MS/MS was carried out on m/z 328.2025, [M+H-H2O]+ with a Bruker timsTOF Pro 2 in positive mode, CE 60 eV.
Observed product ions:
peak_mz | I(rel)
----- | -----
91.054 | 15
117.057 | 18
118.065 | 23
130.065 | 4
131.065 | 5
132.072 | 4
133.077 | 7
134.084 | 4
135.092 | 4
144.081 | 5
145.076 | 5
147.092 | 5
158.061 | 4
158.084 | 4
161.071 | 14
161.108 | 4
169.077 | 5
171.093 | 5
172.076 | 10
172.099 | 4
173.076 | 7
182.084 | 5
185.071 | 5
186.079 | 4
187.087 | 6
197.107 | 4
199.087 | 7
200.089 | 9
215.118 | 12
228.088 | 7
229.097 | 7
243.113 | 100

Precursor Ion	C19H26N3O2+
Fragments	243.113 C14H15N2O2+, 215.118 C13H15N2O+, 161.071 C9H9N2O+, 118.065 C8H8N+, 117.057 C8H7N+
Formula	C19H27N3O3
Smiles	CC(C)N1CCN(c2cccc(NC(=O)CC3(C(=O)O)CC3)c2)CC1
